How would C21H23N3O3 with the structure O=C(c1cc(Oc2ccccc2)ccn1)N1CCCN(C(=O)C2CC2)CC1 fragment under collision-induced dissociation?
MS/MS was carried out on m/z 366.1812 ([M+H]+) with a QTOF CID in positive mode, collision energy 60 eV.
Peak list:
INTENSE, above 30% of base peak: [170.060]
MODERATE, 5-30%: [115.054 197.072 198.055 227.082 241.097]
FAINT, below 5%: [69.034 84.081 142.065 188.071 255.113 298.156]
Ion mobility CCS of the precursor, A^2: 188.2
